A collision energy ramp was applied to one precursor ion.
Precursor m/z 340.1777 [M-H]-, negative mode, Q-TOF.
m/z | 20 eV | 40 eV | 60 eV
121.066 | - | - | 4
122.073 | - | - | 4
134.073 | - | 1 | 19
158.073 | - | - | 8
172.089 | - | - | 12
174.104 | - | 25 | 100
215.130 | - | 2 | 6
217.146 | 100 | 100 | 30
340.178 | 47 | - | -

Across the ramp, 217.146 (C12H17N4-) is the base peak at the low end and 174.104 (C10H12N3-) at the high end.
What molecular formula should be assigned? C18H23N5O2
Structure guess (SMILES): Cc1cc(CC(=O)N2CC(c3nc(C4CC4)n[nH]3)C(C3CC3)C2)no1
